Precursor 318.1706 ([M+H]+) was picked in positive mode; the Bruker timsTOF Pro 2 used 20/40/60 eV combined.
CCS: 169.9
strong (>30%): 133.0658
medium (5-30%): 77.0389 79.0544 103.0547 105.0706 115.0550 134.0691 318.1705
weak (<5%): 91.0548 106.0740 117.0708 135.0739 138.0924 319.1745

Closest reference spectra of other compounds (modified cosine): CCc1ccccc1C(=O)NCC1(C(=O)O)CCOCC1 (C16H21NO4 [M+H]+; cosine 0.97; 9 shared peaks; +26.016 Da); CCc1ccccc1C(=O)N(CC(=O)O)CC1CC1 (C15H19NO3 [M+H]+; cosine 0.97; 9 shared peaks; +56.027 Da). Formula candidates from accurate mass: C10H25ClFN5O3 (+1.0 ppm), C18H23NO4 (+1.9 ppm), C19H19N5 (-2.3 ppm), C8H22ClF2N9 (-6.8 ppm); 26 CHNOPSFCl formulas within 10 ppm. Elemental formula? C18H23NO4. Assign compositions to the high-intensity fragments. 133.0658 C9H9O+; 115.0550 C9H7+; 105.0706 C8H9+; 79.0544 C6H7+; 77.0389 C6H5+. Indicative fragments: 91.0548 = benzyl/tropylium, 77.0389 = phenyl. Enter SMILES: O=C(O)CCC1CCCCN1C(=O)C1OCCc2ccccc21.
